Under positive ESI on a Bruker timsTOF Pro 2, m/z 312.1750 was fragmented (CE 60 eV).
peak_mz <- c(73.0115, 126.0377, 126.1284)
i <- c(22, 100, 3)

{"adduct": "[M+H]+", "neutral_mass": "311.1667", "candidate_formulas": "C23H21N (+1.0 ppm), C15H22F5N (+1.6 ppm), C15H25N3O2S (+3.1 ppm), C17H23F2NO2 (-6.3 ppm), C12H21N7O3 (-9.2 ppm); 25 CHNOPSFCl formulas within 10 ppm", "formula": "C15H25N3O2S", "fragments": "126.1284 C8H16N+; 126.0377 C6H8NS+", "groups": "urea, morpholine, thiazole", "smiles": "N1(C(=O)NC(C)c2ncc(C)s2)CC(C)(C)OC(C)(C)C1"}
